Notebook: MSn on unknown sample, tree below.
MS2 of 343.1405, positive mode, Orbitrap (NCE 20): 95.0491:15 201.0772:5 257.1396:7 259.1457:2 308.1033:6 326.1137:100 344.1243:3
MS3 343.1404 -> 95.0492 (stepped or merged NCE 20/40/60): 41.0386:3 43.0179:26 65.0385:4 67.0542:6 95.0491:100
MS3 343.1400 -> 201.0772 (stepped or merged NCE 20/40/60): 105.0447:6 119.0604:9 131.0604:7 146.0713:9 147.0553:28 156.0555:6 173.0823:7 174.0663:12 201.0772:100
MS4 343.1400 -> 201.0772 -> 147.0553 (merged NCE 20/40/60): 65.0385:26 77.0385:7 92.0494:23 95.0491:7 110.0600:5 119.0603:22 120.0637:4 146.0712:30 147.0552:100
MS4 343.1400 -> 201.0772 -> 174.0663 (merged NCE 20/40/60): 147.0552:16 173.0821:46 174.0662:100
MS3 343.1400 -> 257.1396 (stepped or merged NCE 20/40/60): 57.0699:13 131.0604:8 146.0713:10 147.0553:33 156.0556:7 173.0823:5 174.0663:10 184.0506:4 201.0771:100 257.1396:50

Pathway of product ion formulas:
C17H19N4O4+ -(C11H12N4O3)-> C6H7O+
Adduct: [M+NH4]+. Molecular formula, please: C17H15N3O4. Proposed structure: Cc1ccc(CC(=O)Nc2cccc(-n3ccc(C(=O)O)n3)c2)o1.
